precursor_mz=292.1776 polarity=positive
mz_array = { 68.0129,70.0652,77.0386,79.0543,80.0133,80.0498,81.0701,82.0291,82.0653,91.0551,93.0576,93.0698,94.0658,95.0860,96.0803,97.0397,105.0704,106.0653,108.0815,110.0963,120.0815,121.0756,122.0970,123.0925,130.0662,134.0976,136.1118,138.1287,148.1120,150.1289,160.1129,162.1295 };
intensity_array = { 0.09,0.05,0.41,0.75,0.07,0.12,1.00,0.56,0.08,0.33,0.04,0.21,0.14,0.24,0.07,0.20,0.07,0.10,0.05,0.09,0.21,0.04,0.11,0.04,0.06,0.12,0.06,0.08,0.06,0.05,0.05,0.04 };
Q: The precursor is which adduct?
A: [M+H]+
Q: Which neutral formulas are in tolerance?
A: C11H22FN5O3 (-1.2 ppm), C14H21N5O2 (+2.7 ppm), C9H21F4N5O (+7.2 ppm), C9H19F2N9 (-9.7 ppm); 10 CHNOPSFCl formulas within 10 ppm
Q: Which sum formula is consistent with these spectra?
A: C14H21N5O2
Q: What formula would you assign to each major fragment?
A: 120.0815 C8H10N+; 95.0860 C7H11+; 93.0698 C7H9+; 91.0551 C7H7+; 82.0291 C4H4NO+; 81.0701 C6H9+; 79.0543 C6H7+; 77.0386 C6H5+
Q: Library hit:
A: 2-[4-(2-cyclopentylpyrrolidine-1-carbonyl)-1H-1,2,3-triazol-1-yl]acetamide
Q: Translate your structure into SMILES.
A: NC(=O)Cn1cc(C(=O)N2CCCC2C2CCCC2)nn1
Q: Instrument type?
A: Bruker timsTOF Pro 2
Q: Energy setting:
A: 60 eV
Q: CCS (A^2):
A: 171.3
